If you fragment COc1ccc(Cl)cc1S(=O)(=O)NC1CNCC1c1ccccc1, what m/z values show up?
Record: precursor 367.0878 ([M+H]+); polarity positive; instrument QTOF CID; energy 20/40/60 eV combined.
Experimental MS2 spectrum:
77.039 31, 91.055 142, 103.055 47, 104.054 28, 105.070 24, 111.000 29, 115.055 66, 117.068 168, 118.067 40, 127.055 147, 128.062 431, 129.070 685, 131.073 49, 144.081 48, 146.097 730, 367.089 1000
